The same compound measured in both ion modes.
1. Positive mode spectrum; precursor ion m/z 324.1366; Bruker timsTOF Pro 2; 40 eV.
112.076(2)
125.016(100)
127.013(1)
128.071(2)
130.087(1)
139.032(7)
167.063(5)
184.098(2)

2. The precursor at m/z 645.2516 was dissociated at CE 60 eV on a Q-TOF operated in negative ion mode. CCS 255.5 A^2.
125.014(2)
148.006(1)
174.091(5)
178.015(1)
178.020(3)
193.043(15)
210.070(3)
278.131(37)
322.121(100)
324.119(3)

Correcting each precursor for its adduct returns 323.1293 from 324.1366 as [M+H]+; 323.1294 from 645.2516 as [2M-H]-.
1. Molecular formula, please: C17H22ClNO3
2. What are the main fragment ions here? from the [2M-H]- precursor, 322.121 C17H21ClNO3-, 278.131 C16H21ClNO-, 210.070 C11H13ClNO-, 193.043 C11H10ClO-, 174.091 C11H12NO-
3. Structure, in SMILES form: CC(C)(Cc1cccc(Cl)c1)C(=O)N1CCC(C(=O)O)CC1
